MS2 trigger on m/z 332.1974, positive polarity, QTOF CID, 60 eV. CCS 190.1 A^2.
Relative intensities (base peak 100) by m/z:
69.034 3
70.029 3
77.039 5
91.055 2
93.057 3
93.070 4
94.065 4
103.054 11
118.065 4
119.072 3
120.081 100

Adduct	[M+H]+
Formula	C18H25N3O3
Smiles	CC(NC(=O)N1CCOCC1C)c1ccc(NC(=O)C2CC2)cc1
Name	N-[1-(4-cyclopropaneamidophenyl)ethyl]-3-methylmorpholine-4-carboxamide
